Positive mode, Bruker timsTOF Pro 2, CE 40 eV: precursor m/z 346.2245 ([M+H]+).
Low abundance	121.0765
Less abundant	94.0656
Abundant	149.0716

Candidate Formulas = C10H29ClFN9O (+1.3 ppm), C18H27N5O2 (+2.2 ppm), C13H25F2N9 (-8.3 ppm), C18H32FNO2S (+10.0 ppm); 19 CHNOPSFCl formulas within 10 ppm
Formula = C18H27N5O2
Fragments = 149.0716 C8H9N2O+; 94.0656 C6H8N+
Smiles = CN(C)c1ccc(C(=O)N2CCC(N3CCCC3C(N)=O)CC2)cn1
